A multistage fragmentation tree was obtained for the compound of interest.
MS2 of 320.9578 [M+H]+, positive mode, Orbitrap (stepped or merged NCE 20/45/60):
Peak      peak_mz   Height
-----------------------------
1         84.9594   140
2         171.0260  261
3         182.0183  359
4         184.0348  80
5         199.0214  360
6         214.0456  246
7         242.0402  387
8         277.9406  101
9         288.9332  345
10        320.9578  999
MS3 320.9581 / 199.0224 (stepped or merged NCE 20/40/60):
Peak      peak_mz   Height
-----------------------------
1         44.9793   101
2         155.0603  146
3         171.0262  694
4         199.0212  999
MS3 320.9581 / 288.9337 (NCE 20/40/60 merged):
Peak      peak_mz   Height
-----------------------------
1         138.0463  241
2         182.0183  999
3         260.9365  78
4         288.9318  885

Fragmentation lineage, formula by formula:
C14H10BrO2S+, minus C2H3BrO gives C12H7OS+
C14H10BrO2S+, minus CH4O gives C13H6BrOS+
1. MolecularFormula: C14H9BrO2S
2. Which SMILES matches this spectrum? COc1cc2ccccc2c(=O)c2cc(Br)sc12
